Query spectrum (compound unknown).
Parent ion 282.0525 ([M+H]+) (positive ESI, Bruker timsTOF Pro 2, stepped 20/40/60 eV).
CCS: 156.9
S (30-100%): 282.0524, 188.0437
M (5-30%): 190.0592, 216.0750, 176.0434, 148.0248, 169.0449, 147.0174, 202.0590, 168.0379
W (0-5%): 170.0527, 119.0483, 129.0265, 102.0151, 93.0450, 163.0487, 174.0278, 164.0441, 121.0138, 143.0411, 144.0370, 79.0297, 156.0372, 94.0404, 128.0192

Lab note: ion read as [M+H]+, so M = 282.0525 - 1.0073 = 281.0452 Da.
Considering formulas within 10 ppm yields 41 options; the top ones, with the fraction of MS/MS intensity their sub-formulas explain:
C10H14F2NO2PS +0.5 ppm, 100%
C9H10F3N3O2S +2.3 ppm, 100%
C9H13F2N3OS2 -5.6 ppm, 97%
C9H8ClN7O2 +8.6 ppm, 96%
Result: C9H10F3N3O2S (+2.3 ppm, RDBE 5). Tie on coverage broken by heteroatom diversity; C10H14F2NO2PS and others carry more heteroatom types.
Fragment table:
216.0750 C9H9F3N3+, loss of H2O2S
202.0590 C8H7F3N3+, loss of CH4O2S
190.0592 C7H7F3N3+, loss of C2H4O2S
188.0437 C7H5F3N3+, loss of C2H6O2S
176.0434 C6H5F3N3+, loss of C3H6O2S
170.0527 C7H6F2N3+, loss of C2H5FO2S
147.0174 C5H2F3N2+, loss of C4H9NO2S
Suggested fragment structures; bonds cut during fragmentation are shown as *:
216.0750 *CCN(CC*)c1nccc(C(F)(F)F)n1
147.0174 *c1nccc(C(F)(F)F)n1
Match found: C9H10F3N3O2S / FC(F)(F)c1ccnc(N2CCS(=O)(=O)CC2)n1
